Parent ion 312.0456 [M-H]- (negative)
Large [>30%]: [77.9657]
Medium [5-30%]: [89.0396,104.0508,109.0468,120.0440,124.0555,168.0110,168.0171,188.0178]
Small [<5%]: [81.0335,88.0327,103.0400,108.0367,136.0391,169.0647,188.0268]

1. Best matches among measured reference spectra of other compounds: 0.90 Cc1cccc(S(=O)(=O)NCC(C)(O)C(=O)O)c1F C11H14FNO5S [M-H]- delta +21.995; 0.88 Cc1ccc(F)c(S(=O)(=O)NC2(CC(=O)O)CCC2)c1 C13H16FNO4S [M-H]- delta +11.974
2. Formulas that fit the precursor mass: C12H12FN3O4S (-1.2 ppm), C11H15F3NO2PS (+5.0 ppm), C12H9F2N3O5 (+5.9 ppm); 67 CHNOPSFCl formulas within 10 ppm
3. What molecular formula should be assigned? C12H12FN3O4S
4. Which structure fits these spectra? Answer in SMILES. Cc1cccc(S(=O)(=O)Nc2cc(C(=O)O)n(C)n2)c1F
5. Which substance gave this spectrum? 3-(2-fluoro-3-methylbenzenesulfonamido)-1-methyl-1H-pyrazole-5-carboxylic acid
6. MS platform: Bruker timsTOF Pro 2
7. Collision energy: 60 eV
8. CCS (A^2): 167.5
